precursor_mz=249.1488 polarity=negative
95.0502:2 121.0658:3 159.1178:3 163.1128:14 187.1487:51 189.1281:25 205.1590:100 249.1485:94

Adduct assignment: [M-H]-
From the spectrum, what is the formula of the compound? C15H22O3
What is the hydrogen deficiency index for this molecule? 5
What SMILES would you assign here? CC1CCC2C(C(=O)O)=CC3(O)CC(C)(C)CC123
MS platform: Orbitrap ID-X, MSn scans merged into one pseudo-MS2
Energy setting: merged NCE 20/40/45/60
